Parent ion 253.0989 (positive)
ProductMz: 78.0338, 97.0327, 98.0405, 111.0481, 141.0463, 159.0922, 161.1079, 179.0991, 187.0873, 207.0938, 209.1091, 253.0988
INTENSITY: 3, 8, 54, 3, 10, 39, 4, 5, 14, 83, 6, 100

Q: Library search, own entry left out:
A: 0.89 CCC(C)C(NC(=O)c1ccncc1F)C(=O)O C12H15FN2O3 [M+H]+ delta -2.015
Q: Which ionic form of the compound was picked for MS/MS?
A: [M+H]+
Q: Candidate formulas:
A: C9H14F2N2O4 (-2.1 ppm), C12H13FN2O3 (+2.4 ppm), C7H17ClN6S (-3.1 ppm), C8H12N8S (+4.2 ppm); 20 CHNOPSFCl formulas within 10 ppm
Q: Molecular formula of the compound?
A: C12H13FN2O3
Q: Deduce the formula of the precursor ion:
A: C12H14FN2O3+
Q: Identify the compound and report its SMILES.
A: c1cncc(F)c1C(=O)NC1(C(=O)O)CCCC1
Q: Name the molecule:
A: 1-(3-fluoropyridine-4-amido)cyclopentane-1-carboxylic acid
Q: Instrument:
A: Bruker timsTOF Pro 2
Q: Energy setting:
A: 20/40/60 eV combined
Q: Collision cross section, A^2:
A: 160.8
